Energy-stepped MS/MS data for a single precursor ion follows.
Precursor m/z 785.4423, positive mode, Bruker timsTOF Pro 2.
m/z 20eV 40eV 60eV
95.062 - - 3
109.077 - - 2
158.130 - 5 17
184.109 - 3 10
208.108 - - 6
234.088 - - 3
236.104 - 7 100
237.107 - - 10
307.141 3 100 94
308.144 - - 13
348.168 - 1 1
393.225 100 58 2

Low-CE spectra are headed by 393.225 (C18H29N6O4+); high-CE spectra are headed by 236.104 (C11H14N3O3+).
1. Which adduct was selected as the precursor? [2M+H]+
2. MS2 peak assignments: 393.225 C18H29N6O4+, 307.141 C14H19N4O4+, 236.104 C11H14N3O3+, 158.130 C7H16N3O+
3. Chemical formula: C18H28N6O4
4. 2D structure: CCN1C(=O)COC(C(=O)N(C)CC(=O)N2CCNCC2)C1c1cnn(C)c1
